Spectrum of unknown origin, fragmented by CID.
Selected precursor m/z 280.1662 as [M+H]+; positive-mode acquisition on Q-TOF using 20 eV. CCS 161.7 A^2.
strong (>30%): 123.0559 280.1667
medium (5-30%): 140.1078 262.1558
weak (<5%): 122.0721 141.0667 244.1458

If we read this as [M+H]+, the neutral should be 280.1662 - 1.0073 = 279.1589 Da.
How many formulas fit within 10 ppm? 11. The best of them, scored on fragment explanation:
C11H22FN3O4 -1.8 ppm, 9%
C14H21N3O3 +2.3 ppm, 99%
C12H26NO4P -3.7 ppm, 9%
C9H22ClN7O +5.3 ppm, 18%
C8H22N7O2P +6.0 ppm, 20%
Consensus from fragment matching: C14H21N3O3 (+2.3 ppm error, RDBE 6).
Annotated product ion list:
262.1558 C14H20N3O2+, loss of water (H2O)
140.1078 C8H14NO+, loss of C6H8N2O2
123.0559 C6H7N2O+, loss of C8H15NO2
Substructures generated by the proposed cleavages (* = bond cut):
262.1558 *C(=O)CCC1CCCCN1C(=O)c1cc(C)n(C)n1
123.0559 *C(=O)c1cc(C)n(C)n1
Final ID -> Cc1cc(C(=O)N2CCCCC2CCC(=O)O)nn1C | C14H21N3O3
